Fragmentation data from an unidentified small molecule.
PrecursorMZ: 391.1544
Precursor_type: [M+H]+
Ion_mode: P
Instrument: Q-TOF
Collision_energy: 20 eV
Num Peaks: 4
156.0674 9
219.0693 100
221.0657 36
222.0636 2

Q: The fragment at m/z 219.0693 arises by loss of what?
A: C7H12N2O3
Q: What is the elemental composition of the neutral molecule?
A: C19H23ClN4O3
Q: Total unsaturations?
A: 10
Q: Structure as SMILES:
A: c1cc(Cl)ccc1-n1ncc(C(C)NC(=O)C2CC(O)CN2C(C)=O)c1C
